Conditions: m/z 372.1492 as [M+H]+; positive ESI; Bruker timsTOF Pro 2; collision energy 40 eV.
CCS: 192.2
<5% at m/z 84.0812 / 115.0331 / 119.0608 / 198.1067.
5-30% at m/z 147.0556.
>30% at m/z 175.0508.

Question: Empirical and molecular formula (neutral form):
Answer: C18H21N5O2S
Question: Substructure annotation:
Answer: amide; benzene ring; piperidine; imidazole; thiazole
Question: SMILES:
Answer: Cc1csc(NC2CCN(C(=O)c3ccc4[nH]c(=O)n(C)c4c3)CC2)n1
